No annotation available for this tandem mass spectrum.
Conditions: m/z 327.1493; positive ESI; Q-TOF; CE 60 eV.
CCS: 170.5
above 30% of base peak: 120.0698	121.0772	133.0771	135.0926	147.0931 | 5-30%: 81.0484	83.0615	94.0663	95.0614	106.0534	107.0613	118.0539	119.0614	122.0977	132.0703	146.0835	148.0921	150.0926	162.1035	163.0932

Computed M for [M+H]+: 327.1493 - 1.0073 = 326.1420
Of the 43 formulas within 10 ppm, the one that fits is C14H22N4O3S (+2.3 ppm, RDBE 6).
Sub-formulas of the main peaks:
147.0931 C9H11N2+, loss of C5H12N2O3S
135.0926 C8H11N2+, loss of C6H12N2O3S
133.0771 C8H9N2+, loss of C6H14N2O3S
121.0772 C7H9N2+, loss of C7H14N2O3S
120.0698 C7H8N2+, loss of C7H15N2O3S
Name: N-{[(2S,3R)-1-cyclopropyl-2-(1-methyl-1H-imidazol-2-yl)-6-oxopiperidin-3-yl]methyl}methanesulfonamide; Formula: C14H22N4O3S; SMILES: Cn1ccnc1C1C(CNS(C)(=O)=O)CCC(=O)N1C1CC1
